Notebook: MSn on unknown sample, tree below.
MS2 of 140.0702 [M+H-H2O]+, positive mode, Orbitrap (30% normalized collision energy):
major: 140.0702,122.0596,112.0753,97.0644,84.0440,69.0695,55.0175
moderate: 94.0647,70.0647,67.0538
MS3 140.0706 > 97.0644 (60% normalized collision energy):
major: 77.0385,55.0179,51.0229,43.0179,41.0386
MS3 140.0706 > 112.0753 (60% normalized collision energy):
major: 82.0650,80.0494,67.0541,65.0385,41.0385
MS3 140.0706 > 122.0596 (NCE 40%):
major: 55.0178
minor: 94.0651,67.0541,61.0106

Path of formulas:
C7H10NO2+ -(CHNO)-> C6H9O+
C7H10NO2+ -(CO)-> C6H10NO+
C7H10NO2+ -(H2O)-> C7H8NO+
Predicted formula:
C7H11NO3
Class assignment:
Organoheterocyclic compounds > Pyrrolidines
Structure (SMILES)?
O=C(O)CCC1CCC(=O)N1
